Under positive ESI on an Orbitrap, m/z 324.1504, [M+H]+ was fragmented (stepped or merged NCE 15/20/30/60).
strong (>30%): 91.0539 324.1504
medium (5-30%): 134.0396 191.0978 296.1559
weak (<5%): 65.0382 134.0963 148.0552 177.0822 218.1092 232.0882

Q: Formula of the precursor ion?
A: C19H19FN3O+
Q: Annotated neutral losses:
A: CO (carbon monoxide) to 296.1559, C7H8 (toluene) to 232.0882
Q: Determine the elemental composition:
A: C19H18FN3O
Q: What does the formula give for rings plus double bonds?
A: 12
Q: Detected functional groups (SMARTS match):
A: lactam, tertiary amine, nitrile, benzene ring, piperazine, aryl fluoride
Q: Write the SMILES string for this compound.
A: N#Cc1ccc(CN2CCN(Cc3ccccc3)C(=O)C2)c(F)c1
